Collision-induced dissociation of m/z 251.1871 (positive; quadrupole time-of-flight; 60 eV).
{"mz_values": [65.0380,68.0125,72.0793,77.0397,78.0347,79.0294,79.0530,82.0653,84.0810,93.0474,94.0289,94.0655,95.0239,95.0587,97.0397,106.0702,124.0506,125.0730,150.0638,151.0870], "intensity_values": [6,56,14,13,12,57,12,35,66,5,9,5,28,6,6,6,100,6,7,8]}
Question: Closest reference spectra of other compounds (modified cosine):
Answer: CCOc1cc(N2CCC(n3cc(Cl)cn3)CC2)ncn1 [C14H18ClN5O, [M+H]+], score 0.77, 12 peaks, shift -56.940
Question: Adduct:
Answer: [M+H]+
Question: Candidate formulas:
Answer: C13H22N4O (+1.8 ppm), C10H23FN4O2 (-2.7 ppm), C11H27N2O2P (-4.8 ppm), C12H26O5 (+7.2 ppm); 5 CHNOPSFCl formulas within 10 ppm
Question: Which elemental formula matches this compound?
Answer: C13H22N4O
Question: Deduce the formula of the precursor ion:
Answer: C13H23N4O+
Question: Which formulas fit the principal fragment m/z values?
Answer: 124.0506 C5H6N3O+; 95.0239 C4H3N2O+; 94.0289 C5H4NO+; 84.0810 C5H10N+; 82.0653 C5H8N+; 79.0530 C6H7+; 79.0294 C4H3N2+; 72.0793 C4H10N+
Question: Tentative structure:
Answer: CCOc1cc(N2CCC(N(C)C)C2C)ncn1
